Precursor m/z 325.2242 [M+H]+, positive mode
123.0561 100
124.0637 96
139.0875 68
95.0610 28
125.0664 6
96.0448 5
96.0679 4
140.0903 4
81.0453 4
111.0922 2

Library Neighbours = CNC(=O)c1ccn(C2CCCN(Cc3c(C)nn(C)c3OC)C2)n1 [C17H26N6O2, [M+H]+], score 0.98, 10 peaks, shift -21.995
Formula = C16H28N4O3
Smiles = COc1c(CN2CCCC(O)(CC(=O)N(C)C)C2)c(C)nn1C
Instrument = Bruker timsTOF Pro 2
Collision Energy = 60 eV
Ccs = 177.2
